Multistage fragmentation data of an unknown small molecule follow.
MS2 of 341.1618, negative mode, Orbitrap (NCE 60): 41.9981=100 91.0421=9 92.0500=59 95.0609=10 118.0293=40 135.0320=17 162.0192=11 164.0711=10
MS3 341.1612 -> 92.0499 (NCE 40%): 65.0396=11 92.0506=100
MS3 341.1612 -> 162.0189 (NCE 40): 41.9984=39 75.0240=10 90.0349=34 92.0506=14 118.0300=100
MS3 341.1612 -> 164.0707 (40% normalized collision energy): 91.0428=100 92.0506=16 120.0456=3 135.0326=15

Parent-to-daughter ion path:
C18H21N4O3- -(C12H15N3O3)-> C6H6N-
C18H21N4O3- -(C10H17N3)-> C8H4NO3-
C18H21N4O3- -(C9H11N3O)-> C9H10NO2-
1. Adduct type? [M-H]-
2. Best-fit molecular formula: C18H22N4O3
3. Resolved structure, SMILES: CCOC(=O)c1ccc(NC(=O)N2CCC(c3cnn(C)c3)C2)cc1
